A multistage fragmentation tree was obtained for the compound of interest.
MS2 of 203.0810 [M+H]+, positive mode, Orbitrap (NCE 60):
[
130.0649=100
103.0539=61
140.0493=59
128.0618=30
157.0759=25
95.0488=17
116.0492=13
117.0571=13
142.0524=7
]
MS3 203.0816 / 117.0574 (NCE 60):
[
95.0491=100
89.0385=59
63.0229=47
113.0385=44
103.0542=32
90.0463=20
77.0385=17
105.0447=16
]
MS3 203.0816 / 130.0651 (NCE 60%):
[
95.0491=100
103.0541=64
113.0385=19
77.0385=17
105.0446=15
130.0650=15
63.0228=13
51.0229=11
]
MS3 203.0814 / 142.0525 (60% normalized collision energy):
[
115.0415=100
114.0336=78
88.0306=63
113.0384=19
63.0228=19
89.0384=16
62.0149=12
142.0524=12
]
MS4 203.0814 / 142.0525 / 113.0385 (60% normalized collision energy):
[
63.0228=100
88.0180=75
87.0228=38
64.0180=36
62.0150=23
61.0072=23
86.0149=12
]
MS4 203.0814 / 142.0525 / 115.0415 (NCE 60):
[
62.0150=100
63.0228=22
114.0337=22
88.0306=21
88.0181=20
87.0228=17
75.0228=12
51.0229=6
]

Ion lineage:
C11H11N2O2+, minus C2H5O2 gives C9H6N2+, minus HN2 gives C9H5+
C11H11N2O2+, minus C2H5O2 gives C9H6N2+, minus CHN gives C8H5N+
formula	C11H10N2O2
smiles	O=C(O)Cc1cn[nH]c1-c1ccccc1
